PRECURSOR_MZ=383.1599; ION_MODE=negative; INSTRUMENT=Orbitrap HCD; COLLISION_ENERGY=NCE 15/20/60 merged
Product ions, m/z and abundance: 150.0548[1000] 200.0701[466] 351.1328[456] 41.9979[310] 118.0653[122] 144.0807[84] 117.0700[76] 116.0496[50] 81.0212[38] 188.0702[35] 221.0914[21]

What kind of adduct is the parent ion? [M-H]-. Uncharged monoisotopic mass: 384.1685. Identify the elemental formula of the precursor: C21H23N2O5-. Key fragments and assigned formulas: 351.1328 C20H19N2O4-; 200.0701 C12H10NO2-; 150.0548 C8H8NO2-; 144.0807 C10H10N-; 118.0653 C8H8N-; 117.0700 C9H9-; 116.0496 C8H6N-; 41.9979 CNO-. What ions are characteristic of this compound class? 41.9979 = cyanate. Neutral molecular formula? C21H24N2O5. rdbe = 11. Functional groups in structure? ester, amide, methoxy, benzene ring. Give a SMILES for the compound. COC(=O)C(Cc1ccccc1)NC(=O)CCNC(=O)c1cccc(OC)c1.
